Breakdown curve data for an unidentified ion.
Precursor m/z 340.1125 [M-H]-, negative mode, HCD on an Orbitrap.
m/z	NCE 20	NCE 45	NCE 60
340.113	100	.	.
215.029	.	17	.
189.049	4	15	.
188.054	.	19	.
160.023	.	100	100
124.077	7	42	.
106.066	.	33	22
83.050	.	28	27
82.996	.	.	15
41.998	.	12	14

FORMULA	C18H19N3O2S
SMILES	Cc1noc(C)c1CCC(=O)NCc1cccnc1-c1cccs1
